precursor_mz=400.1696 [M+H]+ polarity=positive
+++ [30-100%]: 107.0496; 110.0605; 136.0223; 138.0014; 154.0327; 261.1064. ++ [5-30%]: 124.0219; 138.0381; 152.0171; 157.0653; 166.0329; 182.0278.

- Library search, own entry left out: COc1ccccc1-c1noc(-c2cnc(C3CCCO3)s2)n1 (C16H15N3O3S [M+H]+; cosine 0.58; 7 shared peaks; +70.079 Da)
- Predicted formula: C21H25N3O3S
- Give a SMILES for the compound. NC1CC2(CCN(C(=O)c3cnc(C4CCCO4)s3)CC2)Oc2ccccc21
- What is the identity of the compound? 1'-[2-(oxolan-2-yl)-1,3-thiazole-5-carbonyl]-3,4-dihydrospiro[1-benzopyran-2,4'-piperidin]-4-amine
- Which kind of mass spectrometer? Bruker timsTOF Pro 2
- Energy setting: 60 eV
- CCS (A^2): 203.6
